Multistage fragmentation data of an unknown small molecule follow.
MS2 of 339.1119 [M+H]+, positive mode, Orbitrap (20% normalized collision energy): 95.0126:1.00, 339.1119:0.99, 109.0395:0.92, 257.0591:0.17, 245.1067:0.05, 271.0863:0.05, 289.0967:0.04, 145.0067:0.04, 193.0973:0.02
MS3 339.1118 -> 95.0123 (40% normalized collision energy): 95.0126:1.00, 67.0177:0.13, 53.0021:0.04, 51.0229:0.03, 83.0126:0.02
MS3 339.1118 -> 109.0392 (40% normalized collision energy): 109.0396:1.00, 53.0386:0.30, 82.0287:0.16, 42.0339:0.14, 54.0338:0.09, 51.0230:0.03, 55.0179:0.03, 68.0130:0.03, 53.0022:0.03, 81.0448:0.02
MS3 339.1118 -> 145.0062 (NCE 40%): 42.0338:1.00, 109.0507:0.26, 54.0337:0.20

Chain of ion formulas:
C14H19N4O4S+ -(C9H16N4O2S)-> C5H3O2+
C14H19N4O4S+ -(C10H14N2O2)-> C4H5N2O2S+
Formula: C14H18N4O4S
Please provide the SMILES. Cn1cc(S(=O)(=O)N2CCCN(C(=O)c3ccco3)CC2)cn1
